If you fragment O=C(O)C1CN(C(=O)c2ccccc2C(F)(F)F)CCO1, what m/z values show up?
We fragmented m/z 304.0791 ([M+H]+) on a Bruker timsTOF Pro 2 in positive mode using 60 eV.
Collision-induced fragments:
mz=173.0214 I=8.5 assignment=C8H4F3O+
mz=145.0264 I=100.0 assignment=C7H4F3+
mz=130.0314 I=11.4
mz=125.0204 I=3.7
mz=102.0344 I=9.3
mz=95.0297 I=8.0
